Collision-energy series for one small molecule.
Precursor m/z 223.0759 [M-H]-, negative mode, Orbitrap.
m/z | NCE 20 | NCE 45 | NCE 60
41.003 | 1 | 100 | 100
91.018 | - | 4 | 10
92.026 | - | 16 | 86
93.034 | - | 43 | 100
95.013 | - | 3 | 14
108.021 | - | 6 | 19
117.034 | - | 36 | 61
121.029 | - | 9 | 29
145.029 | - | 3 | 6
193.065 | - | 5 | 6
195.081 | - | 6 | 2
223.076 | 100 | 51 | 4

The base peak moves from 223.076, C15H11O2-, at the lowest energy to 93.034, C6H5O-, at the highest.
FRAGMENTS: 121.029 C7H5O2-, 117.034 C8H5O-, 93.034 C6H5O-, 92.026 C6H4O-, 91.018 C6H3O-
FORMULA: C15H12O2
CLASS: Chalcones and dihydrochalcones
SMILES: O=C(C=Cc1ccccc1)c1ccc(O)cc1
NAME: 4'-Hydroxychalcone
